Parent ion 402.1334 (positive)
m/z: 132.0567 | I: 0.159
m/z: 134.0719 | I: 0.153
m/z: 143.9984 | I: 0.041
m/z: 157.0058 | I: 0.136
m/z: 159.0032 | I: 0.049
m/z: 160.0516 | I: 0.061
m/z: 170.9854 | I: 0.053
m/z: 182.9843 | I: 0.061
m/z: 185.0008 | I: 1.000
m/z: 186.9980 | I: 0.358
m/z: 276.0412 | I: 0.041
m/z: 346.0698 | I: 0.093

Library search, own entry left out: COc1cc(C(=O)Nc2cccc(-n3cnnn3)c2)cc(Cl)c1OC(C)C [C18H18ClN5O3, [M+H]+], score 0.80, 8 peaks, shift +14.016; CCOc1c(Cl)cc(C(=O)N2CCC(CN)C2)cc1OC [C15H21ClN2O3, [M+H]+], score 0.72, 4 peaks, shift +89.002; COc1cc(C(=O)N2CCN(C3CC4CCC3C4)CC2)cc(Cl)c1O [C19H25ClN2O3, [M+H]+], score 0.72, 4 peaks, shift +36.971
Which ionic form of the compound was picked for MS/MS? [M+H]+
Best-fit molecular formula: C19H20ClN5O3
Assign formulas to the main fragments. 346.0698 C15H13ClN5O3+, 185.0008 C8H6ClO3+, 157.0058 C7H6ClO2+
Predicted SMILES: CC(C)COc1c(Cl)cc(C(=O)Nc2ccc(-n3cnnn3)cc2)cc1OC
Instrument: Bruker timsTOF Pro 2
CE: 40 eV
CCS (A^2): 217.0
